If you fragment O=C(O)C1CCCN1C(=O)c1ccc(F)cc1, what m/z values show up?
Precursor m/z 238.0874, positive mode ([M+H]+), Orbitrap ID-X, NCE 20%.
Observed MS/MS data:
High, >30% at m/z 70.065 [C4H8N+]	123.024 [C7H4FO+].
Mid, 5-30% at m/z 192.082 [C11H11FNO+]	238.088 [C12H13FNO3+].
